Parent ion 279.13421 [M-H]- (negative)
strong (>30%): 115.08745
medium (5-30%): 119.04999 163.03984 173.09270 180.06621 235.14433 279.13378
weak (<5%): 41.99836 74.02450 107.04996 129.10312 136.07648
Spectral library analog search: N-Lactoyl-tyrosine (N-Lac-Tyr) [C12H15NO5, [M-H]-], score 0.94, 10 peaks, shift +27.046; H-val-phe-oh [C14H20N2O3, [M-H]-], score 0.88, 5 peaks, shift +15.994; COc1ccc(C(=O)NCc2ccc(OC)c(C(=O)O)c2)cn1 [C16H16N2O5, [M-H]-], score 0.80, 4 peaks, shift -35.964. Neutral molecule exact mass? 280.1423. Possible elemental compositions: C9H21ClN6O2 (+0.1 ppm), C8H21N6O3P (+0.8 ppm), C15H21FN2S (+1.9 ppm), C14H20N2O4 (-2.9 ppm), C13H23F2O2P (+4.0 ppm); 8 CHNOPSFCl formulas within 5 ppm. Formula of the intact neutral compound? C14H20N2O4. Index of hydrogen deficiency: 6. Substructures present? carboxylic acid; amide; phenol; primary amine; benzene ring. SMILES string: CC(C)C(N)C(=O)NC(Cc1ccc(O)cc1)C(=O)O. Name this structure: Val-Tyr. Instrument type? Orbitrap ID-X. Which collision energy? NCE 30%.
